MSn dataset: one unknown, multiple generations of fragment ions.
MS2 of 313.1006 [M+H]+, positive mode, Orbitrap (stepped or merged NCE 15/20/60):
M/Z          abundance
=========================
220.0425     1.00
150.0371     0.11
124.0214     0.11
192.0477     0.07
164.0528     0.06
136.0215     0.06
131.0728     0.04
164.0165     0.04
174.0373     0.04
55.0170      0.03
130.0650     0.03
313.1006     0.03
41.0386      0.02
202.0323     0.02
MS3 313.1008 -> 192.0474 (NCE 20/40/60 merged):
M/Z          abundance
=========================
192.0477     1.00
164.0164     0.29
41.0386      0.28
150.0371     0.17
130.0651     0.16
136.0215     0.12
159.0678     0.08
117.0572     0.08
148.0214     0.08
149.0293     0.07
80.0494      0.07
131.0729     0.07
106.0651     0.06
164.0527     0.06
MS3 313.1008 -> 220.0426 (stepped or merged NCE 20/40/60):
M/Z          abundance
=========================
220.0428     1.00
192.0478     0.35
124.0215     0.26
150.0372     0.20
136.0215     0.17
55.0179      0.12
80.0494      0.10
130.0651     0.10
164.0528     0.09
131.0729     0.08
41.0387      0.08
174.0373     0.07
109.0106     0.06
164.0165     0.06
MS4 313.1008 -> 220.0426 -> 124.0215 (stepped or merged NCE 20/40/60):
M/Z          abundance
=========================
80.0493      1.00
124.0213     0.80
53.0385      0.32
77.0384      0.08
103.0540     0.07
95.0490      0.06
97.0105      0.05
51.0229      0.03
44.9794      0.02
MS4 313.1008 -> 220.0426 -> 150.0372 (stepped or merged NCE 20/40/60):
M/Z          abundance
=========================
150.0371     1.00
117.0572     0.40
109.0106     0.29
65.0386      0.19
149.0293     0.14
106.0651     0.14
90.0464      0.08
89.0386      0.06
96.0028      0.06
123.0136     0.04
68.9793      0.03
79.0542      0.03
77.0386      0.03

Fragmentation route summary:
C17H17N2O2S+ -(C7H7NO)-> C10H10NOS+
C17H17N2O2S+ -(C6H7N)-> C11H10NO2S+ -(C5H4O2)-> C6H6NS+
C17H17N2O2S+ -(C6H7N)-> C11H10NO2S+ -(C3H2O2)-> C8H8NS+
formula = C17H16N2O2S
smiles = O=C(CC1CSc2ccccc2NC1=O)Nc1ccccc1
